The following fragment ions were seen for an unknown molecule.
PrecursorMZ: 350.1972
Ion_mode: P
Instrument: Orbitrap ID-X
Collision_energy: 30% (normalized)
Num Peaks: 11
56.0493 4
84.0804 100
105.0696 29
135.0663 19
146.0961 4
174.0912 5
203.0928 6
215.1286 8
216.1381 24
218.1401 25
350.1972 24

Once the [M+H]+ adduct is accounted for, M = 350.1972 - 1.0073 = 349.1899 Da.
Formula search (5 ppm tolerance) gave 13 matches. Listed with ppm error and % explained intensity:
C20H23N5O -1.0 ppm, 100%
C12H25ClFN9 -1.8 ppm, 75%
C17H24FN5O2 -4.2 ppm, 100%
Equal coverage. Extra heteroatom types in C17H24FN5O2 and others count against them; C20H23N5O stands (-1.0 ppm, RDBE 12).
Interpretation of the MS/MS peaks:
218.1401 C11H16N5+, loss of C9H8O
216.1381 C14H18NO+, loss of C6H6N4
135.0663 C6H7N4+, loss of C14H17NO
105.0696 C8H9+, loss of C12H15N5O
84.0804 C5H10N+, loss of C15H14N4O; tetrahydropyridinium (piperidine type)
Pretty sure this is 2-PHENYL-1-[4-({[1,2,4]TRIAZOLO[1,5-A]PYRIDIN-8-YL}AMINO)PIPERIDIN-1-YL]PROPAN-1-ONE, C20H23N5O, SMILES CC(C(=O)N1CCC(Nc2cccn3ncnc23)CC1)c1ccccc1.
